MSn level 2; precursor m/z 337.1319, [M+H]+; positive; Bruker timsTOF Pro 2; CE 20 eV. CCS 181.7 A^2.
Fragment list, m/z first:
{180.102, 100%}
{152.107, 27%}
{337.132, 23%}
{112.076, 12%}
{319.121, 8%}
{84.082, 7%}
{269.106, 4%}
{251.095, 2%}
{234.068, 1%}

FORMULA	C17H21ClN2O3
GROUPS	amide; phenol; benzene ring; piperidine; aryl chloride
NAME	N-(5-chloro-2-hydroxy-3-methylphenyl)-1-cyclopropanecarbonylpiperidine-3-carboxamide
SMILES	Cc1cc(Cl)cc(NC(=O)C2CCCN(C(=O)C3CC3)C2)c1O
